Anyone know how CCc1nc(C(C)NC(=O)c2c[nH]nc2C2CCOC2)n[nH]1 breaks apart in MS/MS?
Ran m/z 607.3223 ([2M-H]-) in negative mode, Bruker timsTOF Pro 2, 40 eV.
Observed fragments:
mz & Relative intensity \\
303.1586 & 100 \\
165.0796 & 3 \\
139.0975 & 4 \\
137.0729 & 8 \\
122.0760 & 9 \\
122.0731 & 12 \\
122.0703 & 14 \\
